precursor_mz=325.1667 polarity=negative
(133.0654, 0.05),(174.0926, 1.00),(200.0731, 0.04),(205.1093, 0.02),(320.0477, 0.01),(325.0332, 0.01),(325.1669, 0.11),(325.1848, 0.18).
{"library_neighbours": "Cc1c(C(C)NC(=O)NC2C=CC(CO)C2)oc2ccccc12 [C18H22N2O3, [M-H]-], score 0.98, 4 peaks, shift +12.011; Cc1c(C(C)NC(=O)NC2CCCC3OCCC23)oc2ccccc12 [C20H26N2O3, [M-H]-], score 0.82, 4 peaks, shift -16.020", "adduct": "[M-H]-", "neutral_mass": "326.1743", "candidate_formulas": "C18H22N4O2 (-0.9 ppm), C13H23ClN8 (+1.7 ppm), C13H22F4N4O (+3.1 ppm), C12H24F2N4O4 (-7.9 ppm); 31 CHNOPSFCl formulas within 10 ppm", "formula": "C18H22N4O2", "fragments": "200.0731 C12H10NO2-; 174.0926 C11H12NO-; 133.0654 C9H9O-", "smiles": "Cc1cc(CNC(=O)NC(C)c2oc3ccccc3c2C)n(C)n1", "instrument": "Bruker timsTOF Pro 2", "collision_energy": "20 eV", "ccs": "186.8"}
